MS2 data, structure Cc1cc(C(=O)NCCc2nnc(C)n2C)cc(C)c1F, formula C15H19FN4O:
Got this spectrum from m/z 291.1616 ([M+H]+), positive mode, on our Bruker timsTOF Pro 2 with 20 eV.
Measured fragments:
124.088[100]
151.056[21] C9H8FO+
273.152[13] C15H18FN4+
291.162[71] C15H20FN4O+
CCS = 175.0
